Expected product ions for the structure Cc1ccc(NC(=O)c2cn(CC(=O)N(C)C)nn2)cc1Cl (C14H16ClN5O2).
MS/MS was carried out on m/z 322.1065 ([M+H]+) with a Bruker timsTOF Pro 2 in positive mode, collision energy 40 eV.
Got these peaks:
strong (over 30%): 86.0605 [C4H8NO+] / 185.0714 / 187.0861
medium (5 to 30%): 70.0650 [C4H8N+] / 72.0456 [C3H6NO+] / 82.0294 / 112.0647 / 125.0719 / 159.0697 / 159.0929 / 192.0192 / 221.0491
